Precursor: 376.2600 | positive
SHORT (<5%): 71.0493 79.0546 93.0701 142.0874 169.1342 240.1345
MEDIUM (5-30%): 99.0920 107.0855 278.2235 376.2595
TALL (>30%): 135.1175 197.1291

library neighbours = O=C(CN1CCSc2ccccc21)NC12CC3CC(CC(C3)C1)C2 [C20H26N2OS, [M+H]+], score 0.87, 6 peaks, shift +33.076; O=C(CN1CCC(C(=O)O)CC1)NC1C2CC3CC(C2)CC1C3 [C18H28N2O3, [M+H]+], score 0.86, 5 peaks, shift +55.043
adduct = [M+H]+
neutral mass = 375.2522
formula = C21H33N3O3
smiles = O=C(CN1CCN(C(=O)C2CCCO2)CC1)NC12CC3CC(CC(C3)C1)C2
instrument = Bruker timsTOF Pro 2
collision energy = 40 eV
ccs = 204.4
